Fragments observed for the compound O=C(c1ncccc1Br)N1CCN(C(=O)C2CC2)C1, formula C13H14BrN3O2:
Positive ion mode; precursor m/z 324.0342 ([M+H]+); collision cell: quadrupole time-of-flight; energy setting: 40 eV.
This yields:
112.076 100
226.982 86
155.945 68
183.940 36
182.956 36
212.967 15
69.034 7
173.956 6
237.998 4
256.010 4
Collision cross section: 158.7
